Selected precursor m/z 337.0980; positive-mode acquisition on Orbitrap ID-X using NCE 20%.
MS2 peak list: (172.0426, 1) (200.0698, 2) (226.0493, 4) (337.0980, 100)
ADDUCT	[M+H]+
FORMULA	C19H13FN2O3
SMILES	Cn1c(C(=O)Nc2ccccc2F)cc2c(=O)oc3ccccc3c21
NAME	N-(2-FLUOROPHENYL)-1-METHYL-4-OXO-1H,4H-CHROMENO[4,3-B]PYRROLE-2-CARBOXAMIDE
